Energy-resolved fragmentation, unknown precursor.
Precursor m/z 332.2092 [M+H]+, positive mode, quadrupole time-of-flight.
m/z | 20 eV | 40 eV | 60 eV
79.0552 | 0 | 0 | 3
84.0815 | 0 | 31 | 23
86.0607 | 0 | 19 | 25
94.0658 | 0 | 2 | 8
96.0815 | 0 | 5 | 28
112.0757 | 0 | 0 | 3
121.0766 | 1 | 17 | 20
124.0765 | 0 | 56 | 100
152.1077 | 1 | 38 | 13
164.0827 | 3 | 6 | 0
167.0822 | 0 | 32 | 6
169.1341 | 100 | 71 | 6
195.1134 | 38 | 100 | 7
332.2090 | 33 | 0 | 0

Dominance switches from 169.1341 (C9H17N2O+) to 124.0765 (C7H10NO+) across the collision energy range.
1. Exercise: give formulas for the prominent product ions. 195.1134 C10H15N2O2+, 169.1341 C9H17N2O+, 167.0822 C8H11N2O2+, 152.1077 C9H14NO+, 124.0765 C7H10NO+, 121.0766 C7H9N2+, 96.0815 C6H10N+, 86.0607 C4H8NO+
2. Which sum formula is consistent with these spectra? C17H25N5O2
3. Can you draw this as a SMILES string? O=C(NC1CCc2cn[nH]c2C1)N1CCC(N2CCCC2=O)CC1
4. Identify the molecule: 4-(2-oxopyrrolidin-1-yl)-N-(4,5,6,7-tetrahydro-1H-indazol-6-yl)piperidine-1-carboxamide
